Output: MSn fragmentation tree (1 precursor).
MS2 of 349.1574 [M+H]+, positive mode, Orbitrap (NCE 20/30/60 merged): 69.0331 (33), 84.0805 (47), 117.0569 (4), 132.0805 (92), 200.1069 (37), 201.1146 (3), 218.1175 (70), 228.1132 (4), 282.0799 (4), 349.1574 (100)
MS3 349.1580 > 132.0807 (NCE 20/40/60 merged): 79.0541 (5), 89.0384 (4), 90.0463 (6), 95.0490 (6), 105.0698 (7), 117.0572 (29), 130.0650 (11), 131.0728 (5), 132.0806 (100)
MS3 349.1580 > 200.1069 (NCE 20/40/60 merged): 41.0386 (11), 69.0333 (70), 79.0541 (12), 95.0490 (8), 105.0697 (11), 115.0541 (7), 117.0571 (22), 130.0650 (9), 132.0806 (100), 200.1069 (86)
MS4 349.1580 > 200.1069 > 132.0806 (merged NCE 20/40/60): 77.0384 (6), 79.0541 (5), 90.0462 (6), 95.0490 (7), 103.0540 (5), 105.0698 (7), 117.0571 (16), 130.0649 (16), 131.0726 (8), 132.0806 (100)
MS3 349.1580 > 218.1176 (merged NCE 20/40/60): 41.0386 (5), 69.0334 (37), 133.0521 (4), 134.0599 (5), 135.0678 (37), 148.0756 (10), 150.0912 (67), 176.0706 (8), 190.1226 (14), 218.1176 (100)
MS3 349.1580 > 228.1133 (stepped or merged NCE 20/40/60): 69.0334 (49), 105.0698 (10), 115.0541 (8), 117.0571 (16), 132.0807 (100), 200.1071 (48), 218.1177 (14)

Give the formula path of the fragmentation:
C18H25N2O3S+ -(C9H15NO3S)-> C9H10N+
C18H25N2O3S+ -(C5H11NO2S)-> C13H14NO+ -(C4H4O)-> C9H10N+
Formula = C18H24N2O3S
Smiles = Cc1cc2c(cc1S(=O)(=O)N1CCCCC1)N(C(=O)C1CC1)CC2
Name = 1-CYCLOPROPANECARBONYL-5-METHYL-6-(PIPERIDINE-1-SULFONYL)-2,3-DIHYDRO-1H-INDOLE
